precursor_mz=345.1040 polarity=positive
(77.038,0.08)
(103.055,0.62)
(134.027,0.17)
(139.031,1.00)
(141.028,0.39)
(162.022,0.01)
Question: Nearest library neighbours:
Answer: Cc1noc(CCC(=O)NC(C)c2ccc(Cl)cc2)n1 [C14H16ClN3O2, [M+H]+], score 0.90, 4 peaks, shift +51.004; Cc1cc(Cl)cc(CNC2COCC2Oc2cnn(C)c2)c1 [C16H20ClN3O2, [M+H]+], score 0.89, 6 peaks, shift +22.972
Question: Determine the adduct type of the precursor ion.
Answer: [M+H]+
Question: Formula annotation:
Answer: C15H21ClN2O3S
Question: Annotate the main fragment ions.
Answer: 139.031 C8H8Cl+, 134.027 C4H8NO2S+, 103.055 C8H7+
Question: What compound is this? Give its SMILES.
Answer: CC(NC(=O)CS(=O)C(C)c1ccccc1Cl)C(=O)N(C)C
Question: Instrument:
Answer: Bruker timsTOF Pro 2
Question: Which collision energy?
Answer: 40 eV
Question: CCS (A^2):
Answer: 173.3
